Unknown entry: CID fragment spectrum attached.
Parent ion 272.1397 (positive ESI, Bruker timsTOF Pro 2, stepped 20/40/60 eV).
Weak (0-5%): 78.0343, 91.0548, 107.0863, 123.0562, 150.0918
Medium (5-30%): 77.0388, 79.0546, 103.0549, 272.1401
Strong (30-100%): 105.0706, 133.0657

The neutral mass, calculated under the [M+H]+ assumption, is 272.1397 - 1.0073 = 271.1324 Da.
Filtering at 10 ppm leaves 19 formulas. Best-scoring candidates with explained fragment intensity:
C15H17N3O2 +1.3 ppm, 98%
C12H18FN3O3 -2.9 ppm, 98%
C13H22NO3P -4.8 ppm, 97%
C8H14FN9O +7.0 ppm, 100%
Fragment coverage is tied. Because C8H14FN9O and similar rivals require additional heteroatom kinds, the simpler C15H17N3O2 is chosen (+1.3 ppm; RDBE 9).
My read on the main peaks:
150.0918 C9H12NO+, loss of C6H6N2O
133.0657 C9H9O+, loss of C6H9N3O
123.0562 C6H7N2O+, loss of C9H11NO
105.0706 C8H9+, loss of C7H9N3O2
103.0549 C8H7+, loss of C7H11N3O2
78.0343 C5H4N+, loss of C10H14N2O2
77.0388 C6H5+, loss of C9H13N3O2; phenyl
These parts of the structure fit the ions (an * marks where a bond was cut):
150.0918 *NC(=O)c1cc(C)cc(C)c1
133.0657 *C(=O)c1cc(C)cc(C)c1
123.0562 *C(c1ncon1)C1CC1
105.0706 *c1cc(C)cc(C)c1
Identity: N-[cyclopropyl(1,2,4-oxadiazol-3-yl)methyl]-3,5-dimethylbenzamide, C15H17N3O2, structure Cc1cc(C)cc(C(=O)NC(c2ncon2)C2CC2)c1.
